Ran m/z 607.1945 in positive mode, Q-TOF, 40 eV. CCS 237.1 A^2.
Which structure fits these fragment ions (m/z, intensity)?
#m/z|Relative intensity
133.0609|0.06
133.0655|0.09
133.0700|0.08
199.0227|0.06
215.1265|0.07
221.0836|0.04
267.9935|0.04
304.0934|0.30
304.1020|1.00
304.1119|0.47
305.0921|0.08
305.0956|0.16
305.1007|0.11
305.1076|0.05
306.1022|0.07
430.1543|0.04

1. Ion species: [2M+H]+
2. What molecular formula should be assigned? C16H17NO3S
3. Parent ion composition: C32H35N2O6S2+
4. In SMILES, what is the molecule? CCc1ccc(C(=O)Nc2cccc(S(C)(=O)=O)c2)cc1
